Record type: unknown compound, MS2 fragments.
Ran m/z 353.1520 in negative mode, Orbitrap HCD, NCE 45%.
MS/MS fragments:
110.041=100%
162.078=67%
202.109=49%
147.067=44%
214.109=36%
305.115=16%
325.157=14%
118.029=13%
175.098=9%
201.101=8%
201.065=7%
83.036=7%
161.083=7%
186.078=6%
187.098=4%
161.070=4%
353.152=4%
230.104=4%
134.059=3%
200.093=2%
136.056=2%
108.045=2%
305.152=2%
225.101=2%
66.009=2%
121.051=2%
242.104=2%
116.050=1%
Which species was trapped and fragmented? [M-H]-
Which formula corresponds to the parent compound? C18H19FN6O
Report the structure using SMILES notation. n12ncnc1nc(CC)cc2NC1CCCN(c2ccccc2F)C1=O
